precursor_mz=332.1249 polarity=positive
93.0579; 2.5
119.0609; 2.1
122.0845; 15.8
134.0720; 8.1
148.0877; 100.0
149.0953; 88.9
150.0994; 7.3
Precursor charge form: [M+H]+
Anyone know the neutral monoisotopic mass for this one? 331.1166
What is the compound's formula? C14H19F2N3O2S
Please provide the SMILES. CN1CCN(S(=O)(=O)CC2CCCC2(F)F)c2cnccc21
Proposed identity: 4-[(2,2-difluorocyclopentyl)methanesulfonyl]-1-methyl-1H,2H,3H,4H-pyrido[3,4-b]pyrazine
Instrument: Bruker timsTOF Pro 2
Which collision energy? 40 eV
CCS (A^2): 168.3
